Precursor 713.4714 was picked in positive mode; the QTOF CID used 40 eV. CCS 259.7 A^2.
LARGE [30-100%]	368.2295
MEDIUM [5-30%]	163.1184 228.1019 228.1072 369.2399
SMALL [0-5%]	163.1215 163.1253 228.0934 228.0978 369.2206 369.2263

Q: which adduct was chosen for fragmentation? [2M+Na]+
Empirical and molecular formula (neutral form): C20H31N3O2
Structure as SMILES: CC(C)OCc1cccc(CNC(=O)N2CCC3CCC(C2)N3C)c1
